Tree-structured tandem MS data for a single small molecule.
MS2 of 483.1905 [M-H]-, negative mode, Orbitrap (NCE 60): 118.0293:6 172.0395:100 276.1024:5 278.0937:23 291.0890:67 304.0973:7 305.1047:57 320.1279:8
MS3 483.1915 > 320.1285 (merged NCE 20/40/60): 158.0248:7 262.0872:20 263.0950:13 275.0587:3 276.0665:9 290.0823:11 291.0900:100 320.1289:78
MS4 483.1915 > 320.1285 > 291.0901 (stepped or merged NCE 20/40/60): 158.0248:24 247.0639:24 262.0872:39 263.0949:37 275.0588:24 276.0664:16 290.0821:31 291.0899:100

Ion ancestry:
C29H27N2O5- -(C9H9NO2)-> C20H18NO3- -(C2H5)-> C18H13NO3-
1. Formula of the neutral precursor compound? C29H28N2O5
2. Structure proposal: CCOc1ccc2c(c1)c(=O)c(C(=O)c1ccc(CC)cc1)cn2CC(=O)Nc1ccccc1OC
